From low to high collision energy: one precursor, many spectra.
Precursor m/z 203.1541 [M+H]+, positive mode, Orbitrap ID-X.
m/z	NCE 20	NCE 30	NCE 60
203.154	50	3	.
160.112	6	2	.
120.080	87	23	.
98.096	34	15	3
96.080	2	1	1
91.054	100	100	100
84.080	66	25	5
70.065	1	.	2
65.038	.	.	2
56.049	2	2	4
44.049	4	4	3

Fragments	120.080 C8H10N+; 98.096 C6H12N+; 91.054 C7H7+; 84.080 C5H10N+
Formula	C13H18N2
Smiles	c1ccc(CN2CC3(CCCN3)C2)cc1
